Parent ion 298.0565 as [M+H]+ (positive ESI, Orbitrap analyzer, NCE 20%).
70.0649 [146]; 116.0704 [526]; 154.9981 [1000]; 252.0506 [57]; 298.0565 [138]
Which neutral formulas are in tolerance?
C10H11ClF3N3O2 (+0.1 ppm), C13H15NO3S2 (-0.4 ppm), C12H15Cl2F2NO (-2.2 ppm), C12H11NO8 (+2.5 ppm), C7H16N5O2PS2 (+3.1 ppm); 24 CHNOPSFCl formulas within 5 ppm
Which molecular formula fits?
C13H15NO3S2
Neutral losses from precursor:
CH2O2 (formic acid (or H2O + CO)) to 252.0506
Elucidated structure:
O=C(O)C1CCCN1C(=O)C1SCCc2sccc21
